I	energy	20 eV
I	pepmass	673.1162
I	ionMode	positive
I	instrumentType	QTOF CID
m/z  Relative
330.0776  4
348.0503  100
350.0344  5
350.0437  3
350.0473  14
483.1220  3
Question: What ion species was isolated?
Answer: [2M+Na]+
Question: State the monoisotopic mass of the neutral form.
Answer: 325.0618
Question: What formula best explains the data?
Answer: C17H12ClN3O2
Question: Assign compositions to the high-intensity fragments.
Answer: 348.0503 C17H12ClN3NaO2+
Question: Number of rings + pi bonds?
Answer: 13
